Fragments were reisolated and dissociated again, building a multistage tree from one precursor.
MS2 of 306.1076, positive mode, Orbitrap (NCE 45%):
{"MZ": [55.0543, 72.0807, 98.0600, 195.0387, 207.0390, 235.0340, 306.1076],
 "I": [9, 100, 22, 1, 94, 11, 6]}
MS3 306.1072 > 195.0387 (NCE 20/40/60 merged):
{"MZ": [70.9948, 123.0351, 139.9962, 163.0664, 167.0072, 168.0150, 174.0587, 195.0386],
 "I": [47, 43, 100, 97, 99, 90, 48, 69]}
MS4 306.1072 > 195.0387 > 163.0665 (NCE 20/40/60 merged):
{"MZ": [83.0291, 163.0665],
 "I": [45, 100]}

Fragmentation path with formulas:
C15H17FN3OS+ -(C6H9NO)-> C9H8FN2S+ -(S)-> C9H8FN2+
How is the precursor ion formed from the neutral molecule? [M+H]+
Formula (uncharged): C15H16FN3OS
Structure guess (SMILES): O=C(Cc1csc(Nc2ccc(F)cc2)n1)N1CCCC1
